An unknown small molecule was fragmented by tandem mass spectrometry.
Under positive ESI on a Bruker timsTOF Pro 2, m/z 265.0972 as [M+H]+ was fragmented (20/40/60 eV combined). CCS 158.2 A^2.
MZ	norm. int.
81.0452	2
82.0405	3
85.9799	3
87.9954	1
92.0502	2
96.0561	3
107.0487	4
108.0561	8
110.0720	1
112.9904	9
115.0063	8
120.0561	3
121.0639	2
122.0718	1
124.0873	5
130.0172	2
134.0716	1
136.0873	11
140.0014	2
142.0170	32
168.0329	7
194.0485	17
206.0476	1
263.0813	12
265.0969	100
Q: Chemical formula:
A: C11H13ClN6
Q: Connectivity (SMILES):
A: Clc1cnc(N2CCC(c3nnc[nH]3)CC2)nc1
Q: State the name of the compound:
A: 5-chloro-2-[4-(4H-1,2,4-triazol-3-yl)piperidin-1-yl]pyrimidine
